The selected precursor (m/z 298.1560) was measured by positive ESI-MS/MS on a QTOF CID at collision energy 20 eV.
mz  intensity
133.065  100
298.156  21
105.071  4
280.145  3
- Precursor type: [M+H]+
- Candidate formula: C17H19N3O2
- What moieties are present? amide; benzene ring; pyrimidine
- Translate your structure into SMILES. Cc1cccc(C(=O)NCc2cc(=O)[nH]c(C3CC3)n2)c1C
